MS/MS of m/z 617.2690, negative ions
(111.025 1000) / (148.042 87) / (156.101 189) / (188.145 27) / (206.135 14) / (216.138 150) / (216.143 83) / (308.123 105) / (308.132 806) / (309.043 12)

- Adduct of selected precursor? [2M-H]-
- Suggest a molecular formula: C16H20FNO4
- Write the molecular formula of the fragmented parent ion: C32H39F2N2O8-
- Can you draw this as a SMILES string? O=C(O)CC1CCCN(C(=O)COc2ccccc2F)CC1
- Which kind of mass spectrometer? Bruker timsTOF Pro 2
- Collision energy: 60 eV
- Collision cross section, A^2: 238.7
